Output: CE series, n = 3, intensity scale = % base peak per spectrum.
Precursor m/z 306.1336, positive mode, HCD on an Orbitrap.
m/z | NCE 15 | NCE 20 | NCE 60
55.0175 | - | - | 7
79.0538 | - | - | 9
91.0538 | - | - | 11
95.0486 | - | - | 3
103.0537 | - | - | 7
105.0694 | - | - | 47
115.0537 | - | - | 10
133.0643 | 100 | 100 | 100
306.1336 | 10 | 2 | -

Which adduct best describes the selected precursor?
[M+H]+
Suggest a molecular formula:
C16H19NO5
Output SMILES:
O=C(O)CC1COCCN1C(=O)C1OCCc2ccccc21
